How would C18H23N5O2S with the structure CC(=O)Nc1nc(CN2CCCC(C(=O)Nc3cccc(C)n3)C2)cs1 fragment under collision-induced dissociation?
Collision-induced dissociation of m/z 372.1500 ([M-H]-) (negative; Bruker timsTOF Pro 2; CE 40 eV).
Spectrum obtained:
            mz  Rel. Int. (%)     assignment
============================================
       74.9910              3
       83.0249              7
       96.0572              2
      107.0619             42        C6H7N2-
      110.0612              3        C6H8NO-
      111.0022              6       C4H3N2S-
      128.0280              2       C4H6N3S-
      162.1022              2       C9H12N3-
      218.1304            100     C12H16N3O-
      222.0690              3    C10H12N3OS-
      264.0842              3
      296.1518              2
Collision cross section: 194.5
